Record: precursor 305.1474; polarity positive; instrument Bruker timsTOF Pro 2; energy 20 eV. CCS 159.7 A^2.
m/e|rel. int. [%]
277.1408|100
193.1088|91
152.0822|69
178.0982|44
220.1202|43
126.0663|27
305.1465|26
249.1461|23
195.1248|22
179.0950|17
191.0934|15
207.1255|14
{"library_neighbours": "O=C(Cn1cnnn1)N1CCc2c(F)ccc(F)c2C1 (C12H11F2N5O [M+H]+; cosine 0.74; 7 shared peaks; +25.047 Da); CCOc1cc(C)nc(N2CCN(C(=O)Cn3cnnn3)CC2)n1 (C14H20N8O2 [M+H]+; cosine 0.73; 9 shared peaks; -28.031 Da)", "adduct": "[M+H]+", "neutral_mass": "304.1396", "formula": "C12H16N8O2", "name": "1-[4-(4-methoxypyrimidin-2-yl)piperazin-1-yl]-2-(1H-1,2,3,4-tetrazol-1-yl)ethan-1-one", "smiles": "COc1ccnc(N2CCN(C(=O)Cn3cnnn3)CC2)n1"}
